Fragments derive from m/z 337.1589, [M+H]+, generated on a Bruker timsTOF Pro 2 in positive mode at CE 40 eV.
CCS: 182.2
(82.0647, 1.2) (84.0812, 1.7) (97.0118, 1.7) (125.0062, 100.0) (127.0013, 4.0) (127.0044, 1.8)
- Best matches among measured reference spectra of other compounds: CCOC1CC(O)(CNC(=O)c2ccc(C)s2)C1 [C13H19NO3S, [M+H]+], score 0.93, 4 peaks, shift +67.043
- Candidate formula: C17H24N2O3S
- Give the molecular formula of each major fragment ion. 125.0062 C6H5OS+
- functional_groups: amide; piperidine; thiophene
- Give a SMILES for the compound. Cc1ccc(C(=O)NC2CCN(C(=O)COCC3CC3)CC2)s1
- Name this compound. N-{1-[2-(cyclopropylmethoxy)acetyl]piperidin-4-yl}-5-methylthiophene-2-carboxamide
